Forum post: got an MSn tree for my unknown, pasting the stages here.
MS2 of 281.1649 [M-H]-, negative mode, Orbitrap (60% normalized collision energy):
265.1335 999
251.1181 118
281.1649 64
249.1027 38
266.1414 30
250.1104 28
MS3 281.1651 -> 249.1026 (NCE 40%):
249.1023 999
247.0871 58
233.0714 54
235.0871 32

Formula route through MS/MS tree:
C18H21N2O- -(C2H8)-> C16H13N2O-
formula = C18H22N2O
class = Benzenoids > Benzene and substituted derivatives > Phenylpropanes
name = Malonoben
smiles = CC(C)(C)c1cc(C=C(C#N)C#N)cc(C(C)(C)C)c1O
